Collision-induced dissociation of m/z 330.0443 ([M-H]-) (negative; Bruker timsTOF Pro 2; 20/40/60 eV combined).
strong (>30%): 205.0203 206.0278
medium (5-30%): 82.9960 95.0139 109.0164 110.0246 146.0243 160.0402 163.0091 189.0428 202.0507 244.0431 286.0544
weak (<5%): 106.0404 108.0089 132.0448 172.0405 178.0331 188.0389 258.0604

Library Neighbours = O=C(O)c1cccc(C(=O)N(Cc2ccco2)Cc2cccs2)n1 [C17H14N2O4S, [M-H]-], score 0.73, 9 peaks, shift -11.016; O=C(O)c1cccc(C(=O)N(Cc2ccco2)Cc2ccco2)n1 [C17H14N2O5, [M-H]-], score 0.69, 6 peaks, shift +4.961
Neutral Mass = 331.0514
Candidate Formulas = C16H13NO5S (+0.4 ppm), C16H11ClFN3O2 (-2.4 ppm), C9H13F3N3O5P (-8.8 ppm), C22H6FN3 (-9.1 ppm); 82 CHNOPSFCl formulas within 10 ppm
Formula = C16H13NO5S
Neutral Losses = CO2 (carbon dioxide) to 286.0544
Smiles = O=C(O)c1ccc(C(=O)N(Cc2ccco2)Cc2cccs2)o1
